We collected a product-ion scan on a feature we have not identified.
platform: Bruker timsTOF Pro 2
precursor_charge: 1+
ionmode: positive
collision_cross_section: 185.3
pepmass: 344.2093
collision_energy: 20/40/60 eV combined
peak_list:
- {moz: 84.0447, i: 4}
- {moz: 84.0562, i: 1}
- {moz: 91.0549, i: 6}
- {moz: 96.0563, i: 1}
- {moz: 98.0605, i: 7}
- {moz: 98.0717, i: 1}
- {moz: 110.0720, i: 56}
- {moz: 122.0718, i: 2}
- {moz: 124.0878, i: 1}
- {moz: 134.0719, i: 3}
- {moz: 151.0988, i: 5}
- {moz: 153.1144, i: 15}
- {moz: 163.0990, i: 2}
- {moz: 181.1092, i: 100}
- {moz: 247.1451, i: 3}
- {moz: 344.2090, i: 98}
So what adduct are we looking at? [M+H]+
Formula: C18H25N5O2
Structure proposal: c1ccccc1CN(CC)C(=O)CN1CCOC(c2nc(C)n[nH]2)C1
